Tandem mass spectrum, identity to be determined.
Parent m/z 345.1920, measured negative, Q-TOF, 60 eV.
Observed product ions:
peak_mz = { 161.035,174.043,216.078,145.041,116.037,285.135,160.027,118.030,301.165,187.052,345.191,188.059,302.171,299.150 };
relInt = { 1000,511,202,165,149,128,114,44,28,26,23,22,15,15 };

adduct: [M-H]-
neutral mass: 346.2005
precursor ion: C18H25N4O3-
formula: C18H26N4O3
rdbe: 8
smiles: C1CN(c2nc3ccccc3c(=O)n2CCO)CC(C)(C)N1CCO
